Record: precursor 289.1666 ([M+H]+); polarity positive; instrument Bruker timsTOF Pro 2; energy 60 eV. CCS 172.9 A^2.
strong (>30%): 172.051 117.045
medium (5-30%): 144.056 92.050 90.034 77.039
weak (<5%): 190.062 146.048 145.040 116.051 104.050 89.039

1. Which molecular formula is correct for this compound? C15H20N4O2
2. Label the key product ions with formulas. 172.051 C9H6N3O+, 92.050 C6H6N+, 77.039 C6H5+
3. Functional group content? amide; alcohol; benzene ring
4. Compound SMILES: CCCC(C)(CO)NC(=O)c1ncn(-c2ccccc2)n1
